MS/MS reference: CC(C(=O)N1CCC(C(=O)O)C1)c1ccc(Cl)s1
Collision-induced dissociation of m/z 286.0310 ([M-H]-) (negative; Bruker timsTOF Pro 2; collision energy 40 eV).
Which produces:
164.0179,1.00 C8H6NOS-;114.0569,0.88 C5H8NO2-;191.0412,0.66 C10H9NOS-;109.0123,0.30 C6H5S-
135.9867,0.20 C6H2NOS-;152.0175,0.09 C7H6NOS-;206.0638,0.06 C11H12NOS-;107.9910,0.03
